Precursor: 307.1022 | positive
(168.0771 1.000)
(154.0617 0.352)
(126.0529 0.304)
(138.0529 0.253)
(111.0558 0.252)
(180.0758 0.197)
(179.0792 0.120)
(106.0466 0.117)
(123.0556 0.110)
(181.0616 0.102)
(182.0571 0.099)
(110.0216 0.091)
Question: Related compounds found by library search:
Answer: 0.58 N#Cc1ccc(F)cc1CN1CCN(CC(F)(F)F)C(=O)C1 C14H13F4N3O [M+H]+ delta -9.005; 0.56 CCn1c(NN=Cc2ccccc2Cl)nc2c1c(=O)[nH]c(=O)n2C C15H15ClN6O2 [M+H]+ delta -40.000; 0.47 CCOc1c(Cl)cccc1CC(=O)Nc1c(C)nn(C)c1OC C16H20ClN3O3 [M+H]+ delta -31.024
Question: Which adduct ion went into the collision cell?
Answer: [M+H]+
Question: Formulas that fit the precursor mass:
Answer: C11H13F3N4O3 (+3.1 ppm), C14H12F2N4O2 (+6.8 ppm), C14H20F2OS2 (+8.4 ppm), C10H15FN4O6 (-8.6 ppm); 50 CHNOPSFCl formulas within 10 ppm
Question: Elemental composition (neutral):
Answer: C11H13F3N4O3
Question: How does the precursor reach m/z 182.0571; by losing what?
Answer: C4H6F3N
Question: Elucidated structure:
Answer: Cn1c(=O)cc(N2CCN(CC(F)(F)F)C(=O)C2)[nH]c1=O
Question: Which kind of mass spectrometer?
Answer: Bruker timsTOF Pro 2
Question: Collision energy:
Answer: 40 eV
